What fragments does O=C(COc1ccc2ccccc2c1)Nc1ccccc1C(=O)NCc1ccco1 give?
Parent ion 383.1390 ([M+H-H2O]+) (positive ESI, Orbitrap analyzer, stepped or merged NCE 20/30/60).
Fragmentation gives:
data = [(53.038, 0.106), (81.033, 1.000), (315.113, 0.057), (383.139, 0.109)]
